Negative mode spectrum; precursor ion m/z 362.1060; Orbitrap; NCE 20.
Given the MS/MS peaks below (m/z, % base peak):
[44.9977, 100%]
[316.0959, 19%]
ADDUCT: [M+Cl]-
CANDIDATE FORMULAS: C13H21N5O3S (+0.3 ppm), C11H15F2N9O (-0.5 ppm), C8H16F3N9O2 (-4.0 ppm); 21 CHNOPSFCl formulas within 5 ppm
FORMULA: C13H21N5O3S
PRECURSOR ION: C13H21ClN5O3S-
